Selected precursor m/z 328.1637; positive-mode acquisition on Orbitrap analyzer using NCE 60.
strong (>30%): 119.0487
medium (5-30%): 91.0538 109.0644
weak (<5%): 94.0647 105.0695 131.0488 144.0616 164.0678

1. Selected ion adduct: [M+H]+
2. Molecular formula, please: C16H20F3N3O
3. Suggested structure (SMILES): NCCc1ccc(C(=O)NCC23CNCC2(C(F)(F)F)C3)cc1
